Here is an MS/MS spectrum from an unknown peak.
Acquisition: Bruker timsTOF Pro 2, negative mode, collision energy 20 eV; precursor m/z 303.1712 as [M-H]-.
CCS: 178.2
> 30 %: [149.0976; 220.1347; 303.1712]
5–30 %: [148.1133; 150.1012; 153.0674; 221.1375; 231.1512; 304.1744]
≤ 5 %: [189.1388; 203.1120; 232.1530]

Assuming [M-H]-, what neutral mass results? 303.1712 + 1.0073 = 304.1785 Da.
10 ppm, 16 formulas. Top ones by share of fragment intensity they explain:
C17H24N2O3 -0.7 ppm, 92%
C12H25ClN6O +2.1 ppm, 88%
C10H21FN8O2 +4.4 ppm, 89%
Rather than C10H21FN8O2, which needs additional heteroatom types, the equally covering C17H24N2O3 is selected (-0.7 ppm, RDBE 7).
Product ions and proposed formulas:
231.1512 C14H19N2O-, loss of C3H4O2
220.1347 C13H18NO2-, loss of C4H5NO
153.0674 C7H9N2O2-, loss of C10H14O
149.0976 C10H13O-, loss of C7H10N2O2
148.1133 C10H14N-, loss of C7H9NO3
The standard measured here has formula C17H24N2O3 and structure Cc1ccc(C(C)C)c(OC(C)C(=O)NC2CNC(=O)C2)c1.
